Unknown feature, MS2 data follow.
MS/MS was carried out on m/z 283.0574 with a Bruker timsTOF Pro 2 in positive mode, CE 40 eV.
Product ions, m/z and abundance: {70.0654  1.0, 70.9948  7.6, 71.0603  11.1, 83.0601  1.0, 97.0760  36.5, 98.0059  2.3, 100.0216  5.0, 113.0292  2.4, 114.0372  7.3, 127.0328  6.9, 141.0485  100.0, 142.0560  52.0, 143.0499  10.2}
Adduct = [M+H]+
Formula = C12H14N2O2S2
Smiles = CN(C)c1nc(CS(=O)(=O)c2ccccc2)cs1
